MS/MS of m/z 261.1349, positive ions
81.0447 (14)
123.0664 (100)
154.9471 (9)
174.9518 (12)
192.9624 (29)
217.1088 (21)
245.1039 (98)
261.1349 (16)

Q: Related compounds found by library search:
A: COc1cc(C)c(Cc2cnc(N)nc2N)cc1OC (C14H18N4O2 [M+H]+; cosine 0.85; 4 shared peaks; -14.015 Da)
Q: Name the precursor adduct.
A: [M+H]+
Q: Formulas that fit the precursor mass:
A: C13H16N4O2 (+1.1 ppm), C8H19F3N4S (-2.4 ppm), C13H24OS2 (+2.9 ppm), C10H17FN4O3 (-3.2 ppm), C8H17ClN8 (+4.4 ppm); 6 CHNOPSFCl formulas within 5 ppm
Q: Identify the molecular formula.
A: C13H16N4O2
Q: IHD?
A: 8
Q: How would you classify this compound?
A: Benzene and substituted derivatives / Methoxybenzenes
Q: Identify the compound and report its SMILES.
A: COc1ccc(Cc2cnc(N)nc2N)cc1OC
Q: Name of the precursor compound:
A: Diaveridine
Q: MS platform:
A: Orbitrap ID-X
Q: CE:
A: NCE 45
